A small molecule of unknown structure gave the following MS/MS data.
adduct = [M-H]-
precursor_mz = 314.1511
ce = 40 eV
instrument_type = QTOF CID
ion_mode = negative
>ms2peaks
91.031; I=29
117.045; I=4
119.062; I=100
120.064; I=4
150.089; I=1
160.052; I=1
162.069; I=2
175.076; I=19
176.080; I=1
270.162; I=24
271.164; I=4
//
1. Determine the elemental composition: C17H21N3O3
2. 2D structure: C(=O)(O)C12CCCCC1CN(C(=O)c1ccnc(C3CC3)n1)C2
3. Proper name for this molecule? rac-(3aR,7aR)-2-(2-cyclopropylpyrimidine-4-carbonyl)-octahydro-1H-isoindole-3a-carboxylic acid
